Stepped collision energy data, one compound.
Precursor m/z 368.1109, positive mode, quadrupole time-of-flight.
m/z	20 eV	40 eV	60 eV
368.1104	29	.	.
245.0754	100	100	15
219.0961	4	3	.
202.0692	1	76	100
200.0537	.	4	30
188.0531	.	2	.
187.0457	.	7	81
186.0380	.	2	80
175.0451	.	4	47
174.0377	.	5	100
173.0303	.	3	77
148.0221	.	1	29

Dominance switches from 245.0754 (C13H13N2OS+) to 202.0692 (C12H12NS+) across the collision energy range.
Which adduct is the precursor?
[M+H]+
Formula:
C16H21N3O3S2
SMILES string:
CS(=O)(=O)CCNC(=O)N1CCC(c2nc3ccccc3s2)CC1
Give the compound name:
4-(1,3-benzothiazol-2-yl)-N-(2-methanesulfonylethyl)piperidine-1-carboxamide
